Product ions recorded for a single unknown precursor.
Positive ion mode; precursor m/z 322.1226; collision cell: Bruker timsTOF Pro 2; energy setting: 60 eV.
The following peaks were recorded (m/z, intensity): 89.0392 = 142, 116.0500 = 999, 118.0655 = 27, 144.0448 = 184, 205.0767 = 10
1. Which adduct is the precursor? [M+H]+
2. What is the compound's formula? C15H19N3O3S
3. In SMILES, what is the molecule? CCS(=O)(=O)N1CCN(C(=O)c2ccc3[nH]ccc3c2)CC1
